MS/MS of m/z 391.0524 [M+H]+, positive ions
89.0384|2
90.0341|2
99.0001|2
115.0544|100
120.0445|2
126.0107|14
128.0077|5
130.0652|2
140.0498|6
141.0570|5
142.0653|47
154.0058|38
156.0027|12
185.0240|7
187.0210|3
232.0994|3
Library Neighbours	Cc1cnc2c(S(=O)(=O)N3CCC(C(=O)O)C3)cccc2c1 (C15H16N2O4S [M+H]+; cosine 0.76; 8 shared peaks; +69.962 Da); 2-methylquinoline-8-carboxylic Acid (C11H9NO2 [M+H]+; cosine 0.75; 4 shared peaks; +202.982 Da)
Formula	C18H15ClN2O4S
Name	methyl 2-chloro-5-(3-methylquinoline-8-sulfonamido)benzoate
Smiles	COC(=O)c1cc(NS(=O)(=O)c2cccc3cc(C)cnc23)ccc1Cl
Instrument	Bruker timsTOF Pro 2
Collision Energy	60 eV
Ccs	176.4
